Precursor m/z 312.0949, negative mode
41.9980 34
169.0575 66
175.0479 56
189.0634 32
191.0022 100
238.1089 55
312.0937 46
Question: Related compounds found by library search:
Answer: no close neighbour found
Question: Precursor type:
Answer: [M-H]-
Question: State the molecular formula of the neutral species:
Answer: C14H14F3N3O2
Question: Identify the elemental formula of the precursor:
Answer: C14H13F3N3O2-
Question: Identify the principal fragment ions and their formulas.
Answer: 175.0479 C7H6F3N2-, 169.0575 C8H7F2N2-, 41.9980 CNO-
Question: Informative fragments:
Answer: 41.9980 = cyanate
Question: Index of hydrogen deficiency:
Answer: 8
Question: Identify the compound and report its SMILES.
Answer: O=C(Cn1nc(C(F)(F)F)cc1C1CC1)NCc1ccco1
Question: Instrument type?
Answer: Orbitrap ID-X
Question: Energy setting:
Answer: 30% (normalized)
